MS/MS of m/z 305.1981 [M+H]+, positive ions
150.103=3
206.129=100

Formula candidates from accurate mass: C14H29N2O3P (-2.5 ppm), C16H24N4O2 (+3.0 ppm), C9H21FN10O (+8.0 ppm); 13 CHNOPSFCl formulas within 10 ppm
What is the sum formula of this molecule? C16H24N4O2
Structure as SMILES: Cc1cc(N2CCCC(O)(C(=O)N3CCCC3)C2)nc(C)n1
Instrument: Bruker timsTOF Pro 2
Collision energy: 40 eV
CCS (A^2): 175.5
